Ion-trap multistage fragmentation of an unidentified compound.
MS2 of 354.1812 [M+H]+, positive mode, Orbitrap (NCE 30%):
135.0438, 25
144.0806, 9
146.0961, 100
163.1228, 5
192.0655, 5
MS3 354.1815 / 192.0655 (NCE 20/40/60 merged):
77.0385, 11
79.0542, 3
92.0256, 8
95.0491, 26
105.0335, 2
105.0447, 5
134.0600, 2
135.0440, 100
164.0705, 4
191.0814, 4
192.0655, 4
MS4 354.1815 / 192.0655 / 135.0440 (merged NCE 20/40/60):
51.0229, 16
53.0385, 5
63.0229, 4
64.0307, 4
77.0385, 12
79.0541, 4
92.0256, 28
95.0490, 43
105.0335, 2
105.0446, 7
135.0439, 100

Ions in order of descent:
C20H24N3O3+, minus C10H14N2 gives C10H10NO3+, minus C2H3NO gives C8H7O2+
Question: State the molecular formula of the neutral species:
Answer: C20H23N3O3
Question: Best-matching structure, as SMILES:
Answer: COc1ccccc1C(=O)NCC(=O)NC1CN(C)Cc2ccccc21
